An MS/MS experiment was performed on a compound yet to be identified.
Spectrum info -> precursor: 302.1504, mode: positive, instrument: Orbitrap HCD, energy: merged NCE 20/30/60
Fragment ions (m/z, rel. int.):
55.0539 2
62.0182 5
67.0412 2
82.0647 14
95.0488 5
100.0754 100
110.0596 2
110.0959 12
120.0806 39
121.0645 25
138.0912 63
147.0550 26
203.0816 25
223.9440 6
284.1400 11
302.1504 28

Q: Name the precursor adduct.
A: [M+H]+
Q: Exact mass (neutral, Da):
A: 301.1426
Q: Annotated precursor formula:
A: C16H20N3O3+
Q: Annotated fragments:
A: 138.0912 C8H12NO+; 120.0806 C8H10N+; 100.0754 C5H10NO+
Q: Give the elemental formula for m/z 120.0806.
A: C8H10N+
Q: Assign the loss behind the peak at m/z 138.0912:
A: C8H8N2O2
Q: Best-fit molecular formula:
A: C16H19N3O3
Q: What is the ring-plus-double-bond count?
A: 9
Q: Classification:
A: Organoheterocyclic compounds > Diazanaphthalenes
Q: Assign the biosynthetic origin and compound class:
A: Alkaloids; Anthranilic acid alkaloids; Quinazoline alkaloids
Q: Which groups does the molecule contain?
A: ketone, alcohol, secondary amine, benzene ring, piperidine, pyrimidine
Q: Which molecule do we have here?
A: Febrifugine
Q: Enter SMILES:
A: O=C(CC1NCCCC1O)Cn1cnc2ccccc2c1=O
Q: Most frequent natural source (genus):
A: Hydrangea
